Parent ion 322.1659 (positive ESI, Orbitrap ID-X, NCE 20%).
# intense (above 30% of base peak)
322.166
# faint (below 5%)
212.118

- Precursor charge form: [M+H]+
- Formula: C18H19N5O
- Substructure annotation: aniline nitrogen, benzene ring, pyrimidine
- Putative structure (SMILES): Cc1ccc(Oc2ccc(Nc3cc(C(C)C)ncn3)cc2)nn1
